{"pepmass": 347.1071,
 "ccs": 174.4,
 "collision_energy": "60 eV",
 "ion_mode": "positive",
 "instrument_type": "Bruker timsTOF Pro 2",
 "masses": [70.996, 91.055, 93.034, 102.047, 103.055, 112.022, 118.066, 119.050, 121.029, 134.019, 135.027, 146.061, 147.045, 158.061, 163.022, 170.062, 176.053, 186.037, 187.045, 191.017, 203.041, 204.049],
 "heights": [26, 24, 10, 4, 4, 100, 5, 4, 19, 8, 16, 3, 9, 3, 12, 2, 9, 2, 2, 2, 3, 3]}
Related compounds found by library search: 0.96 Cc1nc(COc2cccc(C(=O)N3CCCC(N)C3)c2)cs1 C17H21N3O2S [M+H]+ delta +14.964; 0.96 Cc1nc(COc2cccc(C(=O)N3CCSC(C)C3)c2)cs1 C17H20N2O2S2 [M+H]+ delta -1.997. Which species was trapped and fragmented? [M+H]+. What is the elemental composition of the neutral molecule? C17H18N2O4S. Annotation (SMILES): Cc1nc(COc2cccc(C(=O)N3CCCC3C(=O)O)c2)cs1. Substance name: (2R)-1-{3-[(2-methyl-1,3-thiazol-4-yl)methoxy]benzoyl}pyrrolidine-2-carboxylic acid.
